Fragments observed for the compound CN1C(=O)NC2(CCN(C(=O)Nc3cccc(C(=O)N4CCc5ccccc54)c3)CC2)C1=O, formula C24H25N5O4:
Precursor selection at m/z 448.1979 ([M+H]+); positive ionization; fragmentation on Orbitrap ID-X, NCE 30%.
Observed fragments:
strong (>30%): 146.0234 [C8H4NO2+] 184.1080 [C8H14N3O2+] 228.0979 347.1346 210.0871 [C9H12N3O3+]
medium (5-30%): 265.0970 [C16H13N2O2+] 153.0656 [C7H9N2O2+] 182.0563 [C7H8N3O3+] 329.1255 [C16H17N4O4+]
